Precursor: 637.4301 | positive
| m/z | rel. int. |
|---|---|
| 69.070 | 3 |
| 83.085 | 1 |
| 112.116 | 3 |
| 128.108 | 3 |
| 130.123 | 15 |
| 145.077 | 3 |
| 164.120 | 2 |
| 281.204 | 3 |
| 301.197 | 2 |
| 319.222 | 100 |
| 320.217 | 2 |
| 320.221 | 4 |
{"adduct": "[2M+H]+", "formula": "C16H28F2N2O2", "smiles": "C(NC(=O)NC(C)C1CCC(F)(F)CC1)C1CC(C)OC1C", "instrument": "Bruker timsTOF Pro 2", "collision_energy": "20/40/60 eV combined", "ccs": "254.0"}
